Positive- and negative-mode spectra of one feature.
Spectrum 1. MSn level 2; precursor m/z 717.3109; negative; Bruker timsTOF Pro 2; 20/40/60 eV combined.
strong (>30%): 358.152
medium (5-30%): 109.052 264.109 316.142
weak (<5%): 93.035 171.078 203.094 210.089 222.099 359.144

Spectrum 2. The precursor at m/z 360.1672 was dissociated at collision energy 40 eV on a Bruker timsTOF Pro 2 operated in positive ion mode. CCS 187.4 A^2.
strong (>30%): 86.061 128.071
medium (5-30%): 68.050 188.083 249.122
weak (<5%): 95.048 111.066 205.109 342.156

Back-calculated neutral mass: 359.1591 from 717.3109 as [2M-H]-; 359.1599 from 360.1672 as [M+H]+.
1. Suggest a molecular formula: C17H21N5O4
2. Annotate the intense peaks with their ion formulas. from the [M+H]+ precursor, 188.083 C10H10N3O+, 128.071 C6H10NO2+, 86.061 C4H8NO+, 68.050 C4H6N+
3. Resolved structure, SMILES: CC(=O)N1CC(O)CC1C(=O)NCc1nc(COc2ccccc2)n[nH]1
4. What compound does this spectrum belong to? (2R,4R)-1-acetyl-4-hydroxy-N-{[3-(phenoxymethyl)-1H-1,2,4-triazol-5-yl]methyl}pyrrolidine-2-carboxamide
